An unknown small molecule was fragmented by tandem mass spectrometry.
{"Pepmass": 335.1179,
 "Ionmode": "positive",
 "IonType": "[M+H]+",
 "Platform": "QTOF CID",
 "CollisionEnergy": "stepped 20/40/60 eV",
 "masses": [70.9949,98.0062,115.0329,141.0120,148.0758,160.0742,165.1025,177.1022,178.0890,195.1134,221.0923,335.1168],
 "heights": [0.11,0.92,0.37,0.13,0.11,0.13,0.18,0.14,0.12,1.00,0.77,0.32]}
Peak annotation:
221.0923 C11H13N2O3+; 195.1134 C10H15N2O2+; 98.0062 C4H4NS+
Name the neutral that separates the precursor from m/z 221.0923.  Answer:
C4H6N2S
Give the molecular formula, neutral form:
C15H18N4O3S
Structure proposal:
COc1ccc(C2OCCC2NC(=O)NCc2cscn2)cn1
